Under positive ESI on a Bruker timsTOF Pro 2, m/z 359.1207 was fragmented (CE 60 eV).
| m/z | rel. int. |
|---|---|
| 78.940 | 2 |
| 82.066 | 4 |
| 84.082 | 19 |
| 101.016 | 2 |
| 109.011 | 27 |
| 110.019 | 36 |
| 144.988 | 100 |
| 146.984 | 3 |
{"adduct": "[M+H]+", "formula": "C16H23ClN2O3S", "smiles": "COCCC(=O)N1CCC(NC(=O)C(C)c2ccc(Cl)s2)CC1", "name": "2-(5-chlorothiophen-2-yl)-N-[1-(3-methoxypropanoyl)piperidin-4-yl]propanamide"}
